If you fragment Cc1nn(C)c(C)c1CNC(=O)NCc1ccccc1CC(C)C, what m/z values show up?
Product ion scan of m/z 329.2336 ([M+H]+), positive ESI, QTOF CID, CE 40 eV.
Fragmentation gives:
105.0698 (3), 109.0759 (2), 111.0921 (26), 123.0921 (100), 166.0981 (27)
